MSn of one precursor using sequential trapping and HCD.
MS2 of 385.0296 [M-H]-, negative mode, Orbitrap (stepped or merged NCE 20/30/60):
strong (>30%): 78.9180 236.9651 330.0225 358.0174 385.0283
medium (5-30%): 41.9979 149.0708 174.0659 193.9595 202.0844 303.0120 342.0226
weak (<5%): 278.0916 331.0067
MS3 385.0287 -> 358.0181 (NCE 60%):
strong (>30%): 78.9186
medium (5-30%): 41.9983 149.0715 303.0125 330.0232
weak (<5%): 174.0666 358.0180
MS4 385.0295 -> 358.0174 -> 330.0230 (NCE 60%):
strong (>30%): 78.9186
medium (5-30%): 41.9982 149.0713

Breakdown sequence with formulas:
C17H14BrN4O2- -(CHN)-> C16H13BrN3O2- -(CO)-> C15H13BrN3O-
Q: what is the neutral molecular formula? C17H15BrN4O2. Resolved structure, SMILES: O=C(Cn1c2c(c(=O)n3ncnc13)CCCC2)c1ccc(Br)cc1. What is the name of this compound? 4-[2-(4-bromophenyl)-2-oxoethyl]-5,6,7,8-tetrahydro[1,2,4]triazolo[5,1-b]quinazolin-9(4H)-one.
